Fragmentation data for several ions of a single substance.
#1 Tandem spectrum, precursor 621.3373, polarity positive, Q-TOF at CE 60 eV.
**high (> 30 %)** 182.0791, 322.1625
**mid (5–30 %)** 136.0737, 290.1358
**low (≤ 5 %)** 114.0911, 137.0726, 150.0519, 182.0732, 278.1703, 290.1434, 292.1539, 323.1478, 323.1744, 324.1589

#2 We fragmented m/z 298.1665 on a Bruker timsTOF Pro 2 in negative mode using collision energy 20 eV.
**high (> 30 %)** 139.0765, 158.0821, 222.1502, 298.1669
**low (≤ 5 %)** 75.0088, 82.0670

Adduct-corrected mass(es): 299.1740 from 621.3373 as [2M+Na]+; 299.1738 from 298.1665 as [M-H]-.
1. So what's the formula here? C15H25NO5
2. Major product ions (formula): from the [2M+Na]+ precursor, 322.1625 C15H25NNaO5+; 290.1358 C14H21NNaO4+; 182.0791 C7H13NNaO3+; 136.0737 C6H11NNaO+; 114.0911 C6H12NO+
3. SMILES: COCC1(C(=O)O)CCCN1C(=O)CCC1CCOCC1
